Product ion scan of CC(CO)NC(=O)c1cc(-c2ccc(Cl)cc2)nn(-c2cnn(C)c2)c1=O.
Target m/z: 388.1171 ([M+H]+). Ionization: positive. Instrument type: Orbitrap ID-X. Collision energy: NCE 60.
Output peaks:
(42.0338,8.3) C2H4N+
(58.0650,100.0) C3H8N+
(68.0369,7.3) C3H4N2+
(81.0448,4.9) C4H5N2+
(120.0555,32.6)
(133.0508,24.3)
(174.0110,5.2)
(189.0210,6.4) C10H6ClN2+
(190.0056,11.2) C10H5ClNO+
(217.0171,16.9) C11H6ClN2O+
(244.0277,5.7) C12H7ClN3O+
(269.0600,5.5) C14H10ClN4+
(285.0547,16.5) C14H10ClN4O+
(312.0658,8.8) C15H11ClN5O+
